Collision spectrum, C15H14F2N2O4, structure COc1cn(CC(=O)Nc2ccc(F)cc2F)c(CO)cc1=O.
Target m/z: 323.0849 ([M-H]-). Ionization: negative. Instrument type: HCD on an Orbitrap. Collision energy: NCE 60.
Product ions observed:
Product m/z          RA
=======================
    88.0186         122
    96.0449         187
   106.0292         137
   108.0249         140
   109.0163         368
   122.0241         231
   123.0319         202
   124.0397         460
   128.0310         999
   134.0241         176
   135.0319         391
   138.0553         532
